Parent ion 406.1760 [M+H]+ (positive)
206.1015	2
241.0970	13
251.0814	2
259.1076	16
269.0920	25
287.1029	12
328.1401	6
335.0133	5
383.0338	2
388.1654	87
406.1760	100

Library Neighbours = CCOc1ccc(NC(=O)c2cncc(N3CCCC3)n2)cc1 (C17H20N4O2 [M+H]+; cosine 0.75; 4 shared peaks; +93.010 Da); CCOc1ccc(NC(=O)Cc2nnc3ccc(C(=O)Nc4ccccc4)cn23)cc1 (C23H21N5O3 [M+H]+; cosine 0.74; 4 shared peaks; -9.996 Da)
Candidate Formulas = C23H23N3O4 (-0.3 ppm), C19H27F3NO3P (+1.6 ppm), C14H32ClN3O6S (-3.2 ppm); 60 CHNOPSFCl formulas within 5 ppm
Formula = C23H23N3O4
Fragments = 388.1654 C23H22N3O3+; 269.0920 C15H13N2O3+; 241.0970 C14H13N2O2+
Groups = amide; methoxy; benzene ring; pyridine
Name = N,N'-bis(2-methoxy-5-methylphenyl)pyridine-2,5-dicarboxamide
Smiles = COc1ccc(C)cc1NC(=O)c1ccc(C(=O)Nc2cc(C)ccc2OC)nc1
Instrument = Orbitrap ID-X
Collision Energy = NCE 20
